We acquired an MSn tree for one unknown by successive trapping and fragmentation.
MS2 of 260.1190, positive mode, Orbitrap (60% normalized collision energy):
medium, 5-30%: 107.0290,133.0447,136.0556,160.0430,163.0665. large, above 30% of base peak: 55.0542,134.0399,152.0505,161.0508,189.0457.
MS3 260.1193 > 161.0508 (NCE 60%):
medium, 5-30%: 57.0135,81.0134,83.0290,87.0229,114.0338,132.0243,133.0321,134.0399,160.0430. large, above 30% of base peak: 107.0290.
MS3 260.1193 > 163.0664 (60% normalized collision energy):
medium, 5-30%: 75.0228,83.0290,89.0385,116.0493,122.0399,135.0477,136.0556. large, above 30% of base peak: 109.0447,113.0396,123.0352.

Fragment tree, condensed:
C14H15FN3O+ -(C5H9NO)-> C9H6FN2+
C14H15FN3O+ -(C5H7NO)-> C9H8FN2+
ADDUCT: [M+H]+
FORMULA: C14H14FN3O
SMILES: O=C(NCC1CC1)c1cc(-c2ccn[nH]2)ccc1F
